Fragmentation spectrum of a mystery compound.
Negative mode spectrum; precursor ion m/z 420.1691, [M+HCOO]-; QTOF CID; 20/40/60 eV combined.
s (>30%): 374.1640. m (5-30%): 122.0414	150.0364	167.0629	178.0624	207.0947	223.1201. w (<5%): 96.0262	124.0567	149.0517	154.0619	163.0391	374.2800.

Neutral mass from [M+HCOO]-: 420.1691 - 44.9982 = 375.1709 Da.
71 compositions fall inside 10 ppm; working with C18H22FN5O3 (+0.6 ppm; RDBE 10).
Subformula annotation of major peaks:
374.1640 C18H21FN5O3-, loss of formic acid from the adduct (CH2O2)
223.1201 C10H15N4O2-, loss of C9H8FNO3
207.0947 C11H12FN2O-, loss of C8H11N3O4
178.0624 C8H8N3O2-, loss of C11H15FN2O3
167.0629 C8H8FN2O-, loss of C11H15N3O4
150.0364 C8H5FNO-, loss of C11H18N4O4
122.0414 C7H5FN-, loss of C12H18N4O5
Matched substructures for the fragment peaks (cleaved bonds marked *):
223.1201 *NC1CCN(c2cc(=O)n(C)c(=O)n2C)C1
167.0629 *NC(=O)CCc1cncc(F)c1
150.0364 *C(=O)CCc1cncc(F)c1
122.0414 *CCc1cncc(F)c1
Verdict: Cn1c(N2CCC(NC(=O)CCc3cncc(F)c3)C2)cc(=O)n(C)c1=O (formula C18H22FN5O3).
